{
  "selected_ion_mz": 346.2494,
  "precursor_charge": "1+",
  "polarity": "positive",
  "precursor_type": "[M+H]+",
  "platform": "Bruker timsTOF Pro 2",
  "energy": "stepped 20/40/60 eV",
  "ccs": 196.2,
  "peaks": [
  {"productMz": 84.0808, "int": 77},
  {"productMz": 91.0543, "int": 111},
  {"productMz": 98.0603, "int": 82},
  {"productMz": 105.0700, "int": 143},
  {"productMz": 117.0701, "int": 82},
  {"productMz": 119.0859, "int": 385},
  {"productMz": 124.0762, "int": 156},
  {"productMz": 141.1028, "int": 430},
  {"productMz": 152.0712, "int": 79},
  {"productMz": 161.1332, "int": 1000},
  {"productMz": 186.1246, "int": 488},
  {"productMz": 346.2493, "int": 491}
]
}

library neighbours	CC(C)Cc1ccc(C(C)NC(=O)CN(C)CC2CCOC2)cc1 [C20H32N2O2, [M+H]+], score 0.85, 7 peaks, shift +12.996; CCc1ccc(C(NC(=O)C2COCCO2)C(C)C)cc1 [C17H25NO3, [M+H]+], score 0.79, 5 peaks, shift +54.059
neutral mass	345.2416
candidate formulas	C20H31N3O2 (+1.4 ppm), C18H36NO3P (-3.4 ppm), C19H36ClNO2 (-3.9 ppm); 14 CHNOPSFCl formulas within 10 ppm
formula	C20H31N3O2
groups	amide; tertiary amine; benzene ring; piperidine
smiles	CC(C)Cc1ccc(C(C)NC(=O)CN2CCCC(C(N)=O)C2)cc1
